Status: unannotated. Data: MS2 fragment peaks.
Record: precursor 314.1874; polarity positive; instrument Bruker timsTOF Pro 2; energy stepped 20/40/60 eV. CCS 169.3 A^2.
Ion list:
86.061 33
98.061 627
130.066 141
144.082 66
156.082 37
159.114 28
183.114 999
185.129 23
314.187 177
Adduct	[M+H]+
Formula	C18H23N3O2
Groups	amide; tertiary amine; benzene ring; indole; morpholine
Smiles	O=C(CN1CCOCC1Cc1c[nH]c2ccccc12)N1CCC1
Name	1-(azetidin-1-yl)-2-{3-[(1H-indol-3-yl)methyl]morpholin-4-yl}ethan-1-one
